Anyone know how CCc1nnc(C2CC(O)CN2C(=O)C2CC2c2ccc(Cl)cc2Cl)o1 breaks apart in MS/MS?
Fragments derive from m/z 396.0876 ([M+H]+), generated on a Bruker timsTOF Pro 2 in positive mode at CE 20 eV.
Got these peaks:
    68.0505|17
    86.0610|26
    178.0188|19
    184.1088|24
    212.9874|88
    298.0404|31
    311.0357|10
    396.0881|100
